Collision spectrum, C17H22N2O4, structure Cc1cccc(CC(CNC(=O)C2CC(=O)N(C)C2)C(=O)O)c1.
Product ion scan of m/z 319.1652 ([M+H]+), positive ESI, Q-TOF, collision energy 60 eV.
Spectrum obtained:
mass/charge    I(rel)
91.055         100
98.060         18
105.071        11
115.055        36
116.063        58
129.071        22
131.086        41
159.081        11
Collision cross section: 172.4
